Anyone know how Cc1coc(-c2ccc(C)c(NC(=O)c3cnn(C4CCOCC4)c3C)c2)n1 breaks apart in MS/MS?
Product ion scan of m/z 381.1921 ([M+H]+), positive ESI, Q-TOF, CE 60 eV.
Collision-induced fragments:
82.0295  3 / 109.0403  100 / 120.0813  7 / 133.0772  3 / 144.0811  2 / 146.0840  2 / 172.0767  2 / 174.0802  4 / 189.1030  29
Collision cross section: 204.6
